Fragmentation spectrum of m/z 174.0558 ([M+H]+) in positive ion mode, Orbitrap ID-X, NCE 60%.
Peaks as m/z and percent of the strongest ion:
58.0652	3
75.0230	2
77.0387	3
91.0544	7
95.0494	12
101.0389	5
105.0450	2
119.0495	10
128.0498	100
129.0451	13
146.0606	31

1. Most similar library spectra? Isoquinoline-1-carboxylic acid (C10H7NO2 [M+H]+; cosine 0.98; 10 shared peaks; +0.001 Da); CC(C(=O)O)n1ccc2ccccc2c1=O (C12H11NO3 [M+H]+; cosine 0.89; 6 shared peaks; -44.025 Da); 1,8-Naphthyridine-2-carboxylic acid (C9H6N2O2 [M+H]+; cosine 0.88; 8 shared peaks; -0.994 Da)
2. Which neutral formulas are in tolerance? C5H10F3NS (-0.5 ppm), C7H8FNO3 (-1.7 ppm), C10H7NO2 (+4.9 ppm)
3. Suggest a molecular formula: C10H7NO2
4. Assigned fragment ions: 146.0606 C9H8NO+; 128.0498 C9H6N+
5. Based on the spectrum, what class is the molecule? Organoheterocyclic compounds > Quinolines and derivatives > Quinoline carboxylic acids
6. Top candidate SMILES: O=C(O)c1ccc2ccccc2n1
7. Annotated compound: Quinoline-2-carboxylic acid
